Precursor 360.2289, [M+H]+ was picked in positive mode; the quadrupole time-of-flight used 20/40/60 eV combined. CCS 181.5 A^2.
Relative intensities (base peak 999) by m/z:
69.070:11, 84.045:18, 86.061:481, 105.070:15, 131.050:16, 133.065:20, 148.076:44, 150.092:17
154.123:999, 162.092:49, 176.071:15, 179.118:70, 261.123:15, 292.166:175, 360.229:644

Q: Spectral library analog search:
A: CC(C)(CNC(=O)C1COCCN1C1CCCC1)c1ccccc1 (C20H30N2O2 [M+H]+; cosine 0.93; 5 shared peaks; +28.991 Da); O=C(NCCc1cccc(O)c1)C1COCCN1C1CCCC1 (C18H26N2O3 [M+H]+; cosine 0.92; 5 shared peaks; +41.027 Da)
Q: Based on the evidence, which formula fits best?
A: C20H29N3O3
Q: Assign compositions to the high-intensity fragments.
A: 292.166 C15H22N3O3+, 154.123 C9H16NO+, 86.061 C4H8NO+
Q: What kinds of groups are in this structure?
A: amide, tertiary amine, benzene ring, morpholine
Q: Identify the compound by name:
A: 4-cyclopentyl-N-{2-[3-(methylcarbamoyl)phenyl]ethyl}morpholine-3-carboxamide
Q: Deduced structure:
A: c1(C(=O)NC)cccc(CCNC(=O)C2COCCN2C2CCCC2)c1
